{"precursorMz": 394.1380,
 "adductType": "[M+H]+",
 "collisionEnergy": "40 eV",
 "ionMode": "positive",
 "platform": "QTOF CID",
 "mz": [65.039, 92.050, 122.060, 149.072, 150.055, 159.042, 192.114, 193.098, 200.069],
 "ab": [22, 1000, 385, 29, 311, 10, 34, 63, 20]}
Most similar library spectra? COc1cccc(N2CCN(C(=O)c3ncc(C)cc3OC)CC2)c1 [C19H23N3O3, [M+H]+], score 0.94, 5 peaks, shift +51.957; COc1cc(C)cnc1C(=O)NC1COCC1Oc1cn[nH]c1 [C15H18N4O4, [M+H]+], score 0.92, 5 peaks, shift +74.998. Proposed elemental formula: C19H18F3N3O3. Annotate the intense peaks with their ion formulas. 193.098 C10H13N2O2+; 150.055 C8H8NO2+; 122.060 C7H8NO+; 92.050 C6H6N+. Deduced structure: COc1cc(C)cnc1C(=O)N1CCNC(=O)C1c1ccc(C(F)(F)F)cc1.
